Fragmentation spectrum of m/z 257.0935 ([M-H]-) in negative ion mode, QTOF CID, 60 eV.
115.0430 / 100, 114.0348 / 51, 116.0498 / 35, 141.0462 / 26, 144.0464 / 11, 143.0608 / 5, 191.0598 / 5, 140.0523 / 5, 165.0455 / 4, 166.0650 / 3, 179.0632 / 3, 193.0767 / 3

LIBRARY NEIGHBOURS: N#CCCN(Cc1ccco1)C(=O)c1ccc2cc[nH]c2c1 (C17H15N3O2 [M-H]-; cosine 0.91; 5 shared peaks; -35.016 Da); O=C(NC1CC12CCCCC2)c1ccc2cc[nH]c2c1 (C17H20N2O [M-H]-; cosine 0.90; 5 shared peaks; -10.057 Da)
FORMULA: C14H14N2O3
SMILES: C=CCN(CC(=O)O)C(=O)c1cccc2[nH]ccc12
